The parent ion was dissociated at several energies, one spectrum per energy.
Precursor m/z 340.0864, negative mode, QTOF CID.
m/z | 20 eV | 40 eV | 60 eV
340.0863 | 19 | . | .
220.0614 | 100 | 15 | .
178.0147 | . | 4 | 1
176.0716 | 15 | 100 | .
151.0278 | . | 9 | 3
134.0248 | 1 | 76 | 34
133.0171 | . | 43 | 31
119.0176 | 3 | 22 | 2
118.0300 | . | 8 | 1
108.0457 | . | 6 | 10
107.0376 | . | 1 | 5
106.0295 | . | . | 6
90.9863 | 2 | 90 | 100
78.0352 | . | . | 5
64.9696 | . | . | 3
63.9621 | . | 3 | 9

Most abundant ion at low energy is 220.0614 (C11H10NO4-); at high energy it is 90.9863 (C2H3O2S-).
Q: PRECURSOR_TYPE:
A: [M-H]-
Q: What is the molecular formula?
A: C15H19NO6S
Q: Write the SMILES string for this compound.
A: CC(C)Oc1ccc(C(=O)O)cc1NC(=O)C1CCCS1(=O)=O
Q: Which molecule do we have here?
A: 3-(1,1-dioxo-1lambda6-thiolane-2-amido)-4-(propan-2-yloxy)benzoic acid
